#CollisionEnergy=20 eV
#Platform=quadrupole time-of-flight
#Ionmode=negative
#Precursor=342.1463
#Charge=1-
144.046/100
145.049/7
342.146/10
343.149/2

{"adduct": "[M-H]-", "neutral_mass": "343.1532", "candidate_formulas": "C11H21N9O2S (-0.9 ppm), C18H21N3O4 (+1.1 ppm), C11H27ClN5O3P (-1.2 ppm), C16H23F2N3OS (+1.7 ppm); 51 CHNOPSFCl formulas within 10 ppm", "formula": "C18H21N3O4", "smiles": "CNC(=O)C1(COC)CCCN1C(=O)c1cc2ccccc2c(=O)[nH]1", "name": "2-(methoxymethyl)-N-methyl-1-(1-oxo-1,2-dihydroisoquinoline-3-carbonyl)pyrrolidine-2-carboxamide"}
